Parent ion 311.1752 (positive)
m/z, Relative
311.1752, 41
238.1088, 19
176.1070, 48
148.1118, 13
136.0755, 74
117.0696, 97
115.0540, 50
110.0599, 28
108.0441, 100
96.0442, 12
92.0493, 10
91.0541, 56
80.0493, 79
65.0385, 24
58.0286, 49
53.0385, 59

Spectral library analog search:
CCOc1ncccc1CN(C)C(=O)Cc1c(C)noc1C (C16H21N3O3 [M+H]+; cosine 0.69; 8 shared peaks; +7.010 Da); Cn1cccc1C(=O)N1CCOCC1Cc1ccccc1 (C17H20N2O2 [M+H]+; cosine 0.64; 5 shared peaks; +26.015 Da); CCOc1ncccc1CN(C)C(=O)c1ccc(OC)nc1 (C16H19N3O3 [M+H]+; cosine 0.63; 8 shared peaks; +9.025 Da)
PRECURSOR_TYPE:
[M+H]+
State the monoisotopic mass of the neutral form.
310.1681
Formula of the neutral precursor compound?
C19H22N2O2
Major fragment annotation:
117.0696 C9H9+; 108.0441 C6H6NO+; 80.0493 C5H6N+
What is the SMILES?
CN(Cc1cccnc1OCC)C(=O)C1(c2ccccc2)CC1
Identified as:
N-[(2-ETHOXYPYRIDIN-3-YL)METHYL]-N-METHYL-1-PHENYLCYCLOPROPANE-1-CARBOXAMIDE
Which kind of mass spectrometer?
Orbitrap ID-X, MSn scans merged into one pseudo-MS2
Which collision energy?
stepped or merged NCE 20/30/40/60
